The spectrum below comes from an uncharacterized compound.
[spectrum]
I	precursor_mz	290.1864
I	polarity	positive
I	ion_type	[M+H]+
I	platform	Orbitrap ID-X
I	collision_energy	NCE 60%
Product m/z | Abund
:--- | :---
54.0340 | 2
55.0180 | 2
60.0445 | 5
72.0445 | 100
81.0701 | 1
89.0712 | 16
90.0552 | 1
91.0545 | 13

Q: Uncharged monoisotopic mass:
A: 289.1790
Q: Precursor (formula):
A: C16H24N3O2+
Q: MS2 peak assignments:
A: 91.0545 C7H7+; 89.0712 C3H9N2O+; 72.0445 C3H6NO+; 60.0445 C2H6NO+
Q: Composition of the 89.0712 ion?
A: C3H9N2O+
Q: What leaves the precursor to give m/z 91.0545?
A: C9H17N3O2
Q: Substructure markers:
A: 91.0545 = benzyl/tropylium
Q: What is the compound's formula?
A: C16H23N3O2
Q: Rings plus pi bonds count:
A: 7
Q: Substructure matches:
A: amide; urea; benzene ring
Q: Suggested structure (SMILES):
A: NC(=O)CCNC(=O)NC1CCC(c2ccccc2)CC1
